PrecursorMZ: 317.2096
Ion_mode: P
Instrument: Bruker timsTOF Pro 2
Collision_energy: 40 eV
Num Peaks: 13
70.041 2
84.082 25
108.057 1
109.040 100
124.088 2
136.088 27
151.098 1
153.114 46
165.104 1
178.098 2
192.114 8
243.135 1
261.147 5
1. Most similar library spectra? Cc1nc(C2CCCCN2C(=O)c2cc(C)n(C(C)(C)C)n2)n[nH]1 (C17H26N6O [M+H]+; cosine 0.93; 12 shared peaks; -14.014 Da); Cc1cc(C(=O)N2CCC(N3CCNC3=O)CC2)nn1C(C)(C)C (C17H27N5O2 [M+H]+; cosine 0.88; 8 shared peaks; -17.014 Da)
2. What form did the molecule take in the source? [M+H]+
3. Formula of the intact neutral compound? C16H24N6O
4. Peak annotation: 261.147 C12H17N6O+; 192.114 C10H14N3O+; 153.114 C7H13N4+; 136.088 C7H10N3+; 109.040 C5H5N2O+; 84.082 C5H10N+
5. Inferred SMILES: Cc1cc(C(=O)N2CCCCC2c2nc[nH]n2)nn1C(C)(C)C
